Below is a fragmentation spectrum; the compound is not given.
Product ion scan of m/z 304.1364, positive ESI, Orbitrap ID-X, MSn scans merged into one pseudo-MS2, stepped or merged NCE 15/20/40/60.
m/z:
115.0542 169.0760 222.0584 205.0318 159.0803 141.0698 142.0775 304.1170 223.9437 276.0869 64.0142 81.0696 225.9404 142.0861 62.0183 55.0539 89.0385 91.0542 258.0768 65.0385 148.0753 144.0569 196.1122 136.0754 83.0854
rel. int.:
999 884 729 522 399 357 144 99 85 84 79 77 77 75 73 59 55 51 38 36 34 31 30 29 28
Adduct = [M+H]+
Formula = C17H21NO2S
Smiles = Cc1ccc2cc(S(=O)(=O)NC3CCCCC3)ccc2c1
